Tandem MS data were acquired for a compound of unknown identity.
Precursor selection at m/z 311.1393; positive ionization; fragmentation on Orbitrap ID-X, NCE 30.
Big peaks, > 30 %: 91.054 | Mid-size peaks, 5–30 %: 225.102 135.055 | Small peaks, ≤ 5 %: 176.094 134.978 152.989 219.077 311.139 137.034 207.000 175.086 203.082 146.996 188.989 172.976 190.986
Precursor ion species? [M+H]+
MolecularFormula: C18H18N2O3
Please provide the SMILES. Cc1nc2c(OCc3ccccc3)cccn2c(=O)c1CCO
